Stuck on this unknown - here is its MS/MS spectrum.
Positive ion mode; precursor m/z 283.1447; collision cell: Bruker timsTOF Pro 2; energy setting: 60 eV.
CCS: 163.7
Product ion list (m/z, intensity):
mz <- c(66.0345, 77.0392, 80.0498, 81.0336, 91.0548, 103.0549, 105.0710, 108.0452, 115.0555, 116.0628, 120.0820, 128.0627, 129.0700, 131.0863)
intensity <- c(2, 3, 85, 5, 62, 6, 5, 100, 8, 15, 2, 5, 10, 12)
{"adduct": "[M+H]+", "formula": "C17H18N2O2", "smiles": "Cc1ccc(O)c(C(=O)N2CCC(c3ccccc3)C2)n1"}
